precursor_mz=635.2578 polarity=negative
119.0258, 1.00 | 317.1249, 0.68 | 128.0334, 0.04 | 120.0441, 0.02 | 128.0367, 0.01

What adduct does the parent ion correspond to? [2M-H]-
Suggest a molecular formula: C15H18N4O4
Assigned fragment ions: 317.1249 C15H17N4O4-; 119.0258 C6H3N2O-
2D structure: N#Cc1ccc(OC2CCN(C(=O)NCCCC(=O)O)C2)nc1
Instrument: Bruker timsTOF Pro 2
Collision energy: 40 eV
Collision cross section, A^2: 240.5
